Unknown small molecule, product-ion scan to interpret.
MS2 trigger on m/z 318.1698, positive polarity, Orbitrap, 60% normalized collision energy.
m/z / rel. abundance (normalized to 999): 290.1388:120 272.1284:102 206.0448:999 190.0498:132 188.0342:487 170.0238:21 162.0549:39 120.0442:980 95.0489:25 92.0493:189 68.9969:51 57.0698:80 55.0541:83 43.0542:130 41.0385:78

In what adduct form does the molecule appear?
[M+H]+
So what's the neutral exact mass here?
317.1627
Determine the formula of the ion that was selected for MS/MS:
C18H24NO4+
Can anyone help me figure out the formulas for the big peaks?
290.1388 C16H20NO4+, 206.0448 C10H8NO4+, 190.0498 C10H8NO3+, 188.0342 C10H6NO3+, 43.0542 C3H7+
State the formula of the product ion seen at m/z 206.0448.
C10H8NO4+
Which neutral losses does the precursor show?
C2H4 (ethylene) to 290.1388
Which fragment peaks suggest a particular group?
57.0698 = butyl cation
Q: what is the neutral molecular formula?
C18H23NO4
How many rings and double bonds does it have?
8
What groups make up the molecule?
ester; phenol; benzene ring; pyridine
SMILES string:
CCCCCCn1c(=O)c(C(=O)OCC)c(O)c2ccccc21
